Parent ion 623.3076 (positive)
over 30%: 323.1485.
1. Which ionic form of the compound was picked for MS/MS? [2M+Na]+
2. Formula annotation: C16H20N4O2
3. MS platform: Bruker timsTOF Pro 2
4. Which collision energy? 40 eV
5. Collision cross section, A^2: 242.2
